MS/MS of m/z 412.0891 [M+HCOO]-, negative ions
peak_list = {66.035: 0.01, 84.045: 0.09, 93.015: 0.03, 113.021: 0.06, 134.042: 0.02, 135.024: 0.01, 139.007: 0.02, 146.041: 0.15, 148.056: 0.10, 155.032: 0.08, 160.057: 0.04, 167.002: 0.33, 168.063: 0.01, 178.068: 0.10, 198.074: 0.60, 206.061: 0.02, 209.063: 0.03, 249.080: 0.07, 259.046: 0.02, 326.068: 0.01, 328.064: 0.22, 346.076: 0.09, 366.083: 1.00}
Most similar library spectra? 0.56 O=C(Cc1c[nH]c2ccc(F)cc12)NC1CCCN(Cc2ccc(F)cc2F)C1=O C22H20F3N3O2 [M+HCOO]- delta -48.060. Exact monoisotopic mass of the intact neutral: 367.0899. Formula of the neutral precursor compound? C17H16ClF2N3O2. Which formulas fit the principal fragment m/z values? 366.083 C17H15ClF2N3O2-; 328.064 C17H12ClFN3O-; 198.074 C10H10F2NO-; 167.002 C7H4ClN2O-; 146.041 C9H5FN-. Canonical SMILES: O=C(NCc1ccc(Cl)cn1)N1CCOC(c2ccc(F)cc2F)C1. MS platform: Bruker timsTOF Pro 2. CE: stepped 20/40/60 eV. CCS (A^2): 195.2.
